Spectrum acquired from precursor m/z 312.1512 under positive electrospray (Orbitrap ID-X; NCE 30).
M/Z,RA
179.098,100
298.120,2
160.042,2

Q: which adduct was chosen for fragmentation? [M+H]+
Formula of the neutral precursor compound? C18H18FN3O
Formula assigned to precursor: C18H19FN3O+
Note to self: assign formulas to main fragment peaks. 179.098 C10H12FN2+
Please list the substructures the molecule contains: urea; benzene ring; aryl fluoride
Top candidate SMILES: Cc1cccc(NC(=O)N(C2=NCCC2)c2cccc(F)c2)c1
